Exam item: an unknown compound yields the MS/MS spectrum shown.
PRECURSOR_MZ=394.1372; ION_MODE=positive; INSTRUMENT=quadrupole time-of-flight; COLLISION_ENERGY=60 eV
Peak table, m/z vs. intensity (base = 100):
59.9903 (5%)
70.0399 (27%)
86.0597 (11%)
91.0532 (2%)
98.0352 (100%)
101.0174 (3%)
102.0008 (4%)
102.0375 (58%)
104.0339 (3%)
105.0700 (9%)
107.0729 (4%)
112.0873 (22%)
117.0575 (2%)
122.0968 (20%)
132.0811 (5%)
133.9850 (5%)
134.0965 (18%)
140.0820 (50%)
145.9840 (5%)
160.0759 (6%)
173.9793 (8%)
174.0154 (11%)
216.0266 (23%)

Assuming [M+H]+, subtracting the adduct gives 394.1372 - 1.0073 = 393.1299 Da for the neutral.
10 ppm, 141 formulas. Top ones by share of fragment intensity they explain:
C14H24FN5O3S2 -1.4 ppm, 99%
C17H23N5O2S2 +1.5 ppm, 99%
C16H25ClFN3O3S +2.6 ppm, 98%
Tied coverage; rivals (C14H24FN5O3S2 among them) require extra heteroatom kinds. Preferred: C17H23N5O2S2, +1.5 ppm, RDBE 9.
Fragment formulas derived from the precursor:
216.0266 C7H10N3OS2+, loss of C10H14N2O
174.0154 C5H8N3S2+, loss of C12H16N2O2
134.0965 C9H12N+, loss of C8H12N4O2S2
122.0968 C8H12N+, loss of C9H12N4O2S2
105.0700 C8H9+, loss of C9H15N5O2S2
Portions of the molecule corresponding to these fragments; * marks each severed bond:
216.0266 *C(=O)CSc1nnc(NC(C)C)s1
174.0154 *Sc1nnc(NC(C)C)s1
122.0968 *Nc1cccc(C)c1C
105.0700 *c1cccc(C)c1C
Assigned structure c1cc(C)c(C)c(NC(=O)CNC(=O)CSc2nnc(NC(C)C)s2)c1; molecular formula C17H23N5O2S2.
